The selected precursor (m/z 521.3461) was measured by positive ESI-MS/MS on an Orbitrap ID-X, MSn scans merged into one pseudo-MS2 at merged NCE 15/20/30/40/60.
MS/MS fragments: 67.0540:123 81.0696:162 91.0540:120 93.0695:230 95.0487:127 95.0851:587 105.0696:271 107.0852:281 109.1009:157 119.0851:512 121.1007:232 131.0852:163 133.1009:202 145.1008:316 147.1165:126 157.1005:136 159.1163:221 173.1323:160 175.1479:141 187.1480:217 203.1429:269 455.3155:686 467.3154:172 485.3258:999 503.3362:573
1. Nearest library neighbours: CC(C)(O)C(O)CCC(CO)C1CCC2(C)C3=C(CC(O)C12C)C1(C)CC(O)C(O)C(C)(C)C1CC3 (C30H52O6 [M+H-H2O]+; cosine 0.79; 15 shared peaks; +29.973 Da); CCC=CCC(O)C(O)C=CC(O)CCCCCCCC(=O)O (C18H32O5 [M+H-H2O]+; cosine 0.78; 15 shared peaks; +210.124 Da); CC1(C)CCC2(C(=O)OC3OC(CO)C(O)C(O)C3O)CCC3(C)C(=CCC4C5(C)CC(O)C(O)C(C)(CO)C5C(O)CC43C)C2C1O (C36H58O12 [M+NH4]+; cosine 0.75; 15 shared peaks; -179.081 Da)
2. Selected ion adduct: [M+H]+
3. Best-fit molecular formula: C30H48O7
4. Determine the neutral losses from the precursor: H4O2 (two waters) to 485.3258
5. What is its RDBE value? 7
6. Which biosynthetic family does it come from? Terpenoids / Triterpenoids / Oleanane triterpenoids
7. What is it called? Platicodigenin
8. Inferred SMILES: CC1(C)CCC2(C(=O)O)C(O)CC3(C)C(=CCC4C5(C)CC(O)C(O)C(CO)(CO)C5CCC43C)C2C1
